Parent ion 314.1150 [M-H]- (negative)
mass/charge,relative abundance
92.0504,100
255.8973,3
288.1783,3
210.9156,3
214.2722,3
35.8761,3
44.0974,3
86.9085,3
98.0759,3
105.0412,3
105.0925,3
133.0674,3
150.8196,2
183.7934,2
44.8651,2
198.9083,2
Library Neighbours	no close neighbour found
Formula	C16H17N3O4
Groups	carboxylic acid; amide; benzene ring; morpholine; pyrazole
Smiles	Cc1cc(C(=O)N2CCOC(C(=O)O)C2)nn1-c1ccccc1
Instrument	Bruker timsTOF Pro 2
Collision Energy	60 eV
Ccs	185.0
